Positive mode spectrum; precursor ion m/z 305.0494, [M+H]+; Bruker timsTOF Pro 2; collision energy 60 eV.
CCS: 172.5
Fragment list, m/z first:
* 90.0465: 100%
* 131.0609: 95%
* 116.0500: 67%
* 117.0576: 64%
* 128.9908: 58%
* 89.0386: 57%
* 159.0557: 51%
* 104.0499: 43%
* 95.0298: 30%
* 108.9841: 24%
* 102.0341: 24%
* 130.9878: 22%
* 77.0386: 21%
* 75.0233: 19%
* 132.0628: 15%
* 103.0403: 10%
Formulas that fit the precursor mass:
C6H12ClF2N6O2P (+1.7 ppm), C15H10ClFN2O2 (+2.1 ppm), C10H16ClF2O4P (-7.1 ppm); 69 CHNOPSFCl formulas within 10 ppm
Give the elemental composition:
C15H10ClFN2O2
Major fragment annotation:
131.0609 C8H7N2+; 128.9908 C6H3ClF+; 117.0576 C8H7N+; 116.0500 C8H6N+; 108.9841 C6H2Cl+; 104.0499 C7H6N+; 102.0341 C7H4N+; 95.0298 C6H4F+
Any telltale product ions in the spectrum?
77.0386 = phenyl
In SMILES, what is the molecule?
N#Cc1ccc(NC(=O)COc2ccc(F)cc2Cl)cc1
Which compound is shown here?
2-(2-chloro-4-fluorophenoxy)-N-(4-cyanophenyl)acetamide
